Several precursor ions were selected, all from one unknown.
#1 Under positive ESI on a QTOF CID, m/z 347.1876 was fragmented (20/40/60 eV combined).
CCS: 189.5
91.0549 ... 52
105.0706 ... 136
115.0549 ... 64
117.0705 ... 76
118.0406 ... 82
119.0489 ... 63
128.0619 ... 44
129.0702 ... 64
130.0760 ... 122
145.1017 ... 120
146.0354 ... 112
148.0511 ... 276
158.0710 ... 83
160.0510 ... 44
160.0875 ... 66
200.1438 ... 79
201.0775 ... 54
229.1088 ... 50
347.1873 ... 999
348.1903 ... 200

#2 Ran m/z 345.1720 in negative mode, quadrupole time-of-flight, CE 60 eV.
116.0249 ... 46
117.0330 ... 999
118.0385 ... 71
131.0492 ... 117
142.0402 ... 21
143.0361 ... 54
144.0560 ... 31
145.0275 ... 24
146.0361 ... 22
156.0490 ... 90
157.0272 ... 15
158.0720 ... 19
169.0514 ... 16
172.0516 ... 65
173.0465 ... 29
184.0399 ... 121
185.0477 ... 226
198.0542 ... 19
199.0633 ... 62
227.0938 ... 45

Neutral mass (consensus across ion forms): 346.1803 from 347.1876 as [M+H]+, 346.1793 from 345.1720 as [M-H]-
{"formula": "C21H22N4O", "fragments": "from the [M+H]+ precursor, 148.0511 C7H6N3O+; 146.0354 C7H4N3O+; 145.1017 C11H13+; 118.0406 C6H4N3+; 105.0706 C8H9+", "smiles": "Cc1ccccc1C1CC(N(C(=O)c2cnc3cn[nH]c3c2)C2CC2)C1"}
